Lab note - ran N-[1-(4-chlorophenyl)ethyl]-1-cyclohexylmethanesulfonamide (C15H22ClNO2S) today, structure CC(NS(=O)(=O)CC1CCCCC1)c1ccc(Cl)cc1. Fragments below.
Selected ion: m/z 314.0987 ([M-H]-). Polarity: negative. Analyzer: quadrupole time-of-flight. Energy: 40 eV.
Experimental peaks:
m/z | intensidade | atribuição
--- | --- | ---
161.065 | 100 | C7H13O2S-
63.963 | 76 | O2S-
202.092 | 31 | C9H16NO2S-
64.971 | 19 | HO2S-
201.973 | 18 | C7H5ClNO2S-
314.099 | 13 | C15H21ClNO2S-
218.002 | 5 | 
111.001 | 4 | C6H4Cl-
201.981 | 3 | 
216.997 | 3 | C8H8ClNO2S-
